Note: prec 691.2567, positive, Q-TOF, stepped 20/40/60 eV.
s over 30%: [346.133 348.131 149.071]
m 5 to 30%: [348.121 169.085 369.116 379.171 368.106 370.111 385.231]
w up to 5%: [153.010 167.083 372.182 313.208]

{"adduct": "[2M+H]+", "neutral_mass": "345.1244", "formula": "C18H20ClN3O2", "smiles": "Cn1nc(C(=O)N2CCC(Oc3ccccc3Cl)C2)cc1C1CC1"}
